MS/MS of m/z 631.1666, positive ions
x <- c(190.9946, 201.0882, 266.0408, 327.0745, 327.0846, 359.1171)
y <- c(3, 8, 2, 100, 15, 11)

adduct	[2M+Na]+
formula	C15H16N2O3S
precursor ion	C30H32N4NaO6S2+
smiles	Cc1cccc(N(C)C(=O)c2ccc(S(C)(=O)=O)cc2)n1
instrument	Bruker timsTOF Pro 2
collision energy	20/40/60 eV combined
ccs	245.8
